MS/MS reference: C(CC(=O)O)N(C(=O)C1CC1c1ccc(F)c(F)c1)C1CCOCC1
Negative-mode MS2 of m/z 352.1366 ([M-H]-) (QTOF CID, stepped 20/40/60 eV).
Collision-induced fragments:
151.036=6 (C9H5F2-)
153.051=33 (C9H7F2-)
250.106=4 (C14H14F2NO-)
280.115=100 (C15H16F2NO2-)
352.137=43 (C18H20F2NO4-)
